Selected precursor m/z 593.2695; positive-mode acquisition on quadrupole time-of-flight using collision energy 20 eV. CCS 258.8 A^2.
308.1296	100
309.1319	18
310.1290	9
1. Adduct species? [2M+Na]+
2. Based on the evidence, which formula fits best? C14H23NO3S
3. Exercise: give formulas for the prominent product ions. 308.1296 C14H23NNaO3S+
